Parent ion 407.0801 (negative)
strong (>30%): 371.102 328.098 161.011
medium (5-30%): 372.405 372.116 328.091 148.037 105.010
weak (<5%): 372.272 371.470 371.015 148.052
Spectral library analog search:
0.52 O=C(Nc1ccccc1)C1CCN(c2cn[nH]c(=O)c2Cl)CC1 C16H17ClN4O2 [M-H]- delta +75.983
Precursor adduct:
[M+Cl]-
Possible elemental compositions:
C9H19Cl2FN10O (+0.7 ppm), C17H17ClN6O2 (+1.5 ppm), C17H19F3N2O2S (-3.3 ppm), C14H25FO6S2 (+8.2 ppm); 128 CHNOPSFCl formulas within 10 ppm
Q: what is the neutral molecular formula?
C17H17ClN6O2
Assigned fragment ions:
372.116 C17H17ClN6O2-, 371.102 C17H16ClN6O2-, 161.011 C6HN4O2-
Substructure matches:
amide, tertiary amine, benzene ring, piperazine, pyrazole, pyrimidine, aryl chloride
In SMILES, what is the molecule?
O=C(c1n[nH]c2c(=O)[nH]cnc12)N1CCN(Cc2cccc(Cl)c2)CC1
Instrument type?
Bruker timsTOF Pro 2
Energy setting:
40 eV
CCS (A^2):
286.1
